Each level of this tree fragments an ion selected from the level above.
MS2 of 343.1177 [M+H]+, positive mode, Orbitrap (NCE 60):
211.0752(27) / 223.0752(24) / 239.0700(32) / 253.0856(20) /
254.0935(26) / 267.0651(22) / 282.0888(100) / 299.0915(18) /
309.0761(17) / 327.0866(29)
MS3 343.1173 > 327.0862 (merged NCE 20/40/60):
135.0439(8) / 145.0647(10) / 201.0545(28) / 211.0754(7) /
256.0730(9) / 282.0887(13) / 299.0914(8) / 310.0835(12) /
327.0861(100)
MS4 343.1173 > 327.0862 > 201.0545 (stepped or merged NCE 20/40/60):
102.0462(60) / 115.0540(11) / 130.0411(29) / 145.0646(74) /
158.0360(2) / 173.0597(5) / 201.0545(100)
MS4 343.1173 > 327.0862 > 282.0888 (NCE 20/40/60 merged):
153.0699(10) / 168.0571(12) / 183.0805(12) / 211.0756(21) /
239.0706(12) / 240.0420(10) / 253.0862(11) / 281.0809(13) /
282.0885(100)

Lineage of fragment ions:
C19H19O6+ -(CH4)-> C18H15O6+ -(C6H6O3)-> C12H9O3+
C19H19O6+ -(CH4)-> C18H15O6+ -(CHO2)-> C17H14O4+
- Formula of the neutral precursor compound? C19H18O6
- What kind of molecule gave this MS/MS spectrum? Phenylpropanoids and polyketides > Flavonoids
- Classification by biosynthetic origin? Shikimates and Phenylpropanoids; Flavonoids; Flavonols
- What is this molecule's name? Tetramethylkaempferol
- Output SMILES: COc1ccc(-c2oc3cc(OC)cc(OC)c3c(=O)c2OC)cc1
